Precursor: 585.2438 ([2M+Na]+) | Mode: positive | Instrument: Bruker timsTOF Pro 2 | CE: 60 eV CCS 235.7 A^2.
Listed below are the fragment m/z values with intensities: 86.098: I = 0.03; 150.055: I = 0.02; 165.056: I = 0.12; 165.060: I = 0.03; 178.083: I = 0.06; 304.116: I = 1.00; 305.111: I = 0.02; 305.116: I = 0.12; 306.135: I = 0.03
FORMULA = C14H19NO5
GROUPS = ester, amide, methoxy, benzene ring
SMILES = COC(=O)C(C)(C)NC(=O)c1cc(OC)ccc1OC
